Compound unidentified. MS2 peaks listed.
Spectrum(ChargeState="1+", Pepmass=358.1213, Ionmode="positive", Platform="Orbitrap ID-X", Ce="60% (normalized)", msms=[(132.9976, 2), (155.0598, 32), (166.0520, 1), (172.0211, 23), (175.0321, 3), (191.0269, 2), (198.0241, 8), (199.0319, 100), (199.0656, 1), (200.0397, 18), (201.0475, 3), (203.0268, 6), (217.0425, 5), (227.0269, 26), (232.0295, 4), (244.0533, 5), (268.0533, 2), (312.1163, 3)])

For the [M+H]+ case the neutral comes to 358.1213 - 1.0073 = 357.1140 Da.
Candidate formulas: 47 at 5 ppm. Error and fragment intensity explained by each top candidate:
C12H20N7O2PS +1.0 ppm, 88%
C18H19N3O3S -1.9 ppm, 100%
C9H21FN7O3PS -2.2 ppm, 96%
C11H16FN9O2S +2.4 ppm, 99%
Equal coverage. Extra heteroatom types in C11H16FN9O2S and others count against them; C18H19N3O3S stands (-1.9 ppm, RDBE 11).
Identify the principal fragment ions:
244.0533 C12H10N3OS+, loss of C6H10O2
232.0295 C11H8N2O2S+, loss of C7H12NO
227.0269 C12H7N2OS+, loss of C6H13NO2
217.0425 C11H9N2OS+, loss of C7H11NO2
200.0397 C11H8N2S+, loss of C7H12NO3
199.0319 C11H7N2S+, loss of C7H13NO3
198.0241 C11H6N2S+, loss of C7H14NO3
Annotation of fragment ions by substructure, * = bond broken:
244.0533 *NC(=O)c1ccc2nc(-n3cccc3)sc2c1
227.0269 *C(=O)c1ccc2nc(-n3cccc3)sc2c1
200.0397 *c1ccc2nc(-n3cccc3)sc2c1
199.0319 *c1ccc2nc(-n3cccc3)sc2c1
Output: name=N-{[2-(1H-Pyrrol-1-yl)-1,3-benzothiazol-6-yl]carbonyl}-L-isoleucine; formula=C18H19N3O3S; smiles=CCC(C)C(NC(=O)c1ccc2nc(-n3cccc3)sc2c1)C(=O)O
Any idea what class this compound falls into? Organic acids and derivatives > Carboxylic acids and derivatives > Amino acids, peptides, and analogues
